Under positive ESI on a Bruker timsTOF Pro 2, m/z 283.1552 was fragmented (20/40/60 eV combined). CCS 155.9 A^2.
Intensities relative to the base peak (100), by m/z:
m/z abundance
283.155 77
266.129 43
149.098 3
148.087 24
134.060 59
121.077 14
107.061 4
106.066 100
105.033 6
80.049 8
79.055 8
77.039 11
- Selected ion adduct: [M+H]+
- Monoisotopic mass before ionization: 282.1481
- What's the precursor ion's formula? C16H19N4O+
- Suggest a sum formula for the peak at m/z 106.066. C7H8N+
- Annotated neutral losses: H3N (ammonia) to 266.129
- Which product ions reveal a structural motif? 105.033 = benzoyl; 77.039 = phenyl
- Best-fit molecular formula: C16H18N4O
- Ring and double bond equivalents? 10
- Propose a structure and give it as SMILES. Cc1ncc2c(n1)CN(Cc1ccc(C(N)=O)cc1)CC2
